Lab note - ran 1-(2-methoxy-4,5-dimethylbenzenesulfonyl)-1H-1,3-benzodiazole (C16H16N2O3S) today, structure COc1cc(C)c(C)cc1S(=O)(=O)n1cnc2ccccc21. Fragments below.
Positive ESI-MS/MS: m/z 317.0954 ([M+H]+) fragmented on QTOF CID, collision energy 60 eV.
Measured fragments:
- Dominant (above 30% of base peak): 77.039 [C6H5+] / 79.055 / 91.055 [C7H7+] / 103.055 [C8H7+] / 105.070 [C8H9+]
- Intermediate (5-30%): 105.034 / 108.058 / 119.050 [C8H7O+] / 120.057 [C8H8O+] / 123.081 [C8H11O+]
- Minor (below 5%): 107.050 / 115.055 [C9H7+]
Ion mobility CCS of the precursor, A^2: 169.4
